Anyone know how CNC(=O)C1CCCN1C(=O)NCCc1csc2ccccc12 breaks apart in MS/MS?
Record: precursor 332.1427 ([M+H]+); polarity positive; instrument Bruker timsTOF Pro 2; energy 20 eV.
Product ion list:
Product m/z;RA
70.0655;296
129.1031;1000
155.0815;44
273.1061;241
301.1008;89
332.1421;23
CCS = 172.3
